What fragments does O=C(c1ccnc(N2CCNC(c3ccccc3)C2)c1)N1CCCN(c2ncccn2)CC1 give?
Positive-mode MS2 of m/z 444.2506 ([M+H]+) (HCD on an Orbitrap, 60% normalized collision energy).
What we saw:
[
325.177 : 100
121.076 : 54
147.055 : 36
202.097 : 33
119.060 : 31
149.071 : 24
176.082 : 14
195.092 : 13
136.087 : 12
204.113 : 10
122.071 : 9
129.070 : 8
]
